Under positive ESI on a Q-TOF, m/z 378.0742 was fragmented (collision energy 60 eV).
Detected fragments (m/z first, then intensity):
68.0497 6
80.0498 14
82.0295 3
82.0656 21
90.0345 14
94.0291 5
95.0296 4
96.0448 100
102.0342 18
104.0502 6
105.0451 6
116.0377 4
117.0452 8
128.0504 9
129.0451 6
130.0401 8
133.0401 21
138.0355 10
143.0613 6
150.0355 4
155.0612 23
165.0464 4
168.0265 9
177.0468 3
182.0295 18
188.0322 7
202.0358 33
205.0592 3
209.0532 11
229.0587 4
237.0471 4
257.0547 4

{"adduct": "[M+H]+", "neutral_mass": "377.0657", "precursor_ion": "C14H15F3N3O4S+", "formula": "C14H14F3N3O4S", "rdbe": "8", "smiles": "O=S1(=O)CCNCC1Cc1nc(-c2ccccc2OC(F)(F)F)no1"}
